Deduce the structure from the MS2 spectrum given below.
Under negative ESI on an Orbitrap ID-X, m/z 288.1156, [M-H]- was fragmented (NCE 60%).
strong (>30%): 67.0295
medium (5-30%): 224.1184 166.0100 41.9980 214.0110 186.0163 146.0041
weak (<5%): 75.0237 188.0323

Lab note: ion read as [M-H]-, so M = 288.1156 + 1.0073 = 289.1229 Da.
Entry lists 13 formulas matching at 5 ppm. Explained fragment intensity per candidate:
C15H16FN3O2 +0.8 ppm, 84%
C12H17F2N3O3 -3.2 ppm, 67%
C10H17ClFN7 +3.7 ppm, 74%
C18H15N3O +4.7 ppm, 80%
The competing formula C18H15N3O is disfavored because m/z 146.0041, explained by C15H16FN3O2 as C8HFNO-, is not a subformula ion of it.
Given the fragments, C15H16FN3O2 is the most plausible formula (+0.8 ppm; RDBE 9).
My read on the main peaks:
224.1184 C14H14N3-, loss of CHFO2
146.0041 C8HFNO-, loss of C7H14N2O
67.0295 C3H3N2-, loss of C12H12FNO2
The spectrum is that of 3-(4-(1H-PYRAZOL-1-YL)PIPERIDIN-1-YL)-5-FLUOROBENZOIC ACID, C15H16FN3O2, SMILES O=C(O)c1cc(F)cc(N2CCC(n3cccn3)CC2)c1.
